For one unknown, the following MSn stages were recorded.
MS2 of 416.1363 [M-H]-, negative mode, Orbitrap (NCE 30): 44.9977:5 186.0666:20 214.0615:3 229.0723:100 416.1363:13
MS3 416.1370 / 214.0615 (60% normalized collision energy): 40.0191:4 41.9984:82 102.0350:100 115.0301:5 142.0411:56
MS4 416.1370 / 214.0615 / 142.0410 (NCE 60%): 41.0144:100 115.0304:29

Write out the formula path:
C22H18N5O4-, minus C11H10N2O2 gives C11H8N3O2-, minus C3H4O2 gives C8H4N3-
Q: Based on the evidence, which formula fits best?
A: C22H19N5O4
Q: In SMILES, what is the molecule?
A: CC1(c2cccc(-c3noc(CN4CCc5ccccc5C4=O)n3)c2)NC(=O)NC1=O
